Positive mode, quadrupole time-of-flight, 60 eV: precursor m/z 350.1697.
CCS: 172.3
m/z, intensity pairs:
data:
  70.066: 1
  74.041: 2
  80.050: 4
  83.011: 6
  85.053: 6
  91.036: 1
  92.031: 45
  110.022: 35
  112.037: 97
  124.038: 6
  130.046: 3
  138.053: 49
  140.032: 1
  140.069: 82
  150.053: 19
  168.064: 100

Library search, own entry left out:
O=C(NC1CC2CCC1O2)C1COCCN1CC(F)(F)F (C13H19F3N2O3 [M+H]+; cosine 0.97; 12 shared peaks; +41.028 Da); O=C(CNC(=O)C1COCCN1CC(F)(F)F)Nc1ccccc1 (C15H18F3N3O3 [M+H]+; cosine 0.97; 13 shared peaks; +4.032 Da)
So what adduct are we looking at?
[M+H]+
Candidate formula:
C15H22F3N3O3
Formula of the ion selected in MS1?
C15H23F3N3O3+
For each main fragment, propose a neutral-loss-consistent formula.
168.064 C6H9F3NO+, 140.069 C5H9F3N+, 138.053 C5H7F3N+, 112.037 C3H5F3N+, 92.031 C3H4F2N+
functional_groups:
amide; tertiary amine; morpholine; trifluoromethyl
Structure, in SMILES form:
Cc1noc(C)c1C(C)CNC(=O)C1COCCN1CC(F)(F)F
